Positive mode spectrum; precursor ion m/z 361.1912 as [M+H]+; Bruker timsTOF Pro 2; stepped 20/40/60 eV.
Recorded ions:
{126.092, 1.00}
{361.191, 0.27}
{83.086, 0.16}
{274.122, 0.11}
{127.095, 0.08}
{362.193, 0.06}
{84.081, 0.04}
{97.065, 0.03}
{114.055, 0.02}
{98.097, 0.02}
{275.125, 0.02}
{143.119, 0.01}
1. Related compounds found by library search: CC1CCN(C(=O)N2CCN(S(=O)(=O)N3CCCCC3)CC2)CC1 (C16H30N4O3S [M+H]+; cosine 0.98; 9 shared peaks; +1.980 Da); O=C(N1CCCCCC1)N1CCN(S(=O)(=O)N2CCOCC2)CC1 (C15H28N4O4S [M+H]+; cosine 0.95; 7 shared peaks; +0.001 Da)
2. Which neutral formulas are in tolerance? C15H28N4O4S (+2.2 ppm), C18H24F4N2O (+4.0 ppm), C13H31ClFN4O2P (-5.0 ppm); 57 CHNOPSFCl formulas within 10 ppm
3. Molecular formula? C15H28N4O4S
4. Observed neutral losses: C4H9NO (morpholine) to 274.122
5. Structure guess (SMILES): C1COCCN1S(=O)(=O)N1CCN(C(=O)N2CCC(C)CC2)CC1
